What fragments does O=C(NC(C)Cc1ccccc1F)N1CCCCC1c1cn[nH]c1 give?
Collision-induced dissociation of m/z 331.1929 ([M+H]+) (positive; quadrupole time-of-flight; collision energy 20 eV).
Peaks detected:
{"mz": 84.081, "int": 1000}
{"mz": 135.092, "int": 27}
{"mz": 137.077, "int": 24}
{"mz": 152.119, "int": 173}
{"mz": 154.103, "int": 33}
{"mz": 178.098, "int": 20}
{"mz": 263.156, "int": 200}
{"mz": 331.194, "int": 180}
Collision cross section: 173.3
